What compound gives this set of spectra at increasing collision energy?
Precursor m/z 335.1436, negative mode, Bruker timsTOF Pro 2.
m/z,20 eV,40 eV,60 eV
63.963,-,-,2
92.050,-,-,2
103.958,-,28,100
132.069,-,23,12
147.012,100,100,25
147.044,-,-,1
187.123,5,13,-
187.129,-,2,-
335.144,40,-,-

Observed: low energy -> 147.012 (C5H7O3S-) base peak; high energy -> 103.958 (C2O3S-) base peak.
1. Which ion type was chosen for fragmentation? [M-H]-
2. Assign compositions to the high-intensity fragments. 187.123 C12H15N2-, 147.012 C5H7O3S-, 103.958 C2O3S-
3. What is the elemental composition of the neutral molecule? C17H24N2O3S
4. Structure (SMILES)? CCCS(=O)(=O)CC(=O)N1CCN(CC2CC2)c2ccccc21
